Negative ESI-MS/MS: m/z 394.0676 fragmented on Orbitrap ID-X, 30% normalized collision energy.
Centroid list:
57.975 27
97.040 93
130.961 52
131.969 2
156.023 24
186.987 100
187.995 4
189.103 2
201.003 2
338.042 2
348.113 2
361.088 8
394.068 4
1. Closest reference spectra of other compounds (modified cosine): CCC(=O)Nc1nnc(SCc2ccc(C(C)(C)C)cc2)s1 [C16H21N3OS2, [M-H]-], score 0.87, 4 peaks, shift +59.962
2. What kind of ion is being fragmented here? [M-H]-
3. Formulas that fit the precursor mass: C15H17F4N3OS2 (-0.1 ppm), C12H22Cl2F2N3O3P (+1.2 ppm), C18H19FNO4PS (-1.9 ppm), C20H17N3O2S2 (-3.4 ppm), C15H21Cl2FN3O2P (+4.1 ppm); 96 CHNOPSFCl formulas within 5 ppm
4. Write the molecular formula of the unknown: C20H17N3O2S2
5. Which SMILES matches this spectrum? CCC(=O)Nc1nnc(SCC(=O)c2ccc3c(c2)Cc2ccccc2-3)s1
